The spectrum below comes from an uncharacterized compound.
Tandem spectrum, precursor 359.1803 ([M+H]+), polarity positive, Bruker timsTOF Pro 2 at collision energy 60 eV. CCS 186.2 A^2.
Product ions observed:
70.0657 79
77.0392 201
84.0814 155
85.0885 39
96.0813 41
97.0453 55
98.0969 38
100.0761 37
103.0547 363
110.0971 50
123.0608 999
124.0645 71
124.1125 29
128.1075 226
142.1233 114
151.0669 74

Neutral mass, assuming [M+H]+: 359.1803 - 1.0073 = 358.1730 Da.
Taking C17H27FN2O3S from the 65 candidates at 10 ppm (+1.1 ppm error, RDBE 5).
Sub-formulas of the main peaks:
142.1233 C8H16NO+, loss of C9H12FNO2S
128.1075 C7H14NO+, loss of C10H14FNO2S
123.0608 C8H8F+, loss of C9H20N2O3S
110.0971 C7H12N+, loss of C10H16FNO3S
103.0547 C8H7+, loss of C9H21FN2O3S
98.0969 C6H12N+, loss of C11H16FNO3S
96.0813 C6H10N+, loss of C11H18FNO3S
84.0814 C5H10N+, loss of C12H18FNO3S
70.0657 C4H8N+, loss of C13H20FNO3S
For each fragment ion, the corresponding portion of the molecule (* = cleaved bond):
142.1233 *CCN1CC(C)OC(C)C1
128.1075 *CN1CC(C)OC(C)C1
123.0608 *c1cc(C)c(F)c(C)c1
103.0547 *c1cc(C)c(*)c(C)c1
The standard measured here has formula C17H27FN2O3S and structure Cc1cc(S(=O)(=O)N(C)CCN2CC(C)OC(C)C2)cc(C)c1F.
